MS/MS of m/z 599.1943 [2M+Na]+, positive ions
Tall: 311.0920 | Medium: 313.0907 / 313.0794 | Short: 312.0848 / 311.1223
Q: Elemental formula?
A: C16H17ClN2O
Q: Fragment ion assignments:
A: 311.0920 C16H17ClN2NaO+
Q: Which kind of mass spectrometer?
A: Bruker timsTOF Pro 2
Q: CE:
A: stepped 20/40 eV
Q: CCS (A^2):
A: 234.5
